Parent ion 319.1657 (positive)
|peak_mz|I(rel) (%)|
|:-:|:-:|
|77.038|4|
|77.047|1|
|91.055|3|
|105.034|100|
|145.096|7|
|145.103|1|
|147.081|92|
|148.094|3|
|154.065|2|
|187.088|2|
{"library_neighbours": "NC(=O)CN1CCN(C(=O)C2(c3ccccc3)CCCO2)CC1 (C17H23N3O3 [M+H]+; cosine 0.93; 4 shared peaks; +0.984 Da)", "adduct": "[M+H]+", "formula": "C17H22N2O4", "rdbe": "8", "smiles": "COCC(=O)NC1CN(C(=O)C2(c3ccccc3)CCCO2)C1", "instrument": "Bruker timsTOF Pro 2", "collision_energy": "40 eV", "ccs": "263.3"}
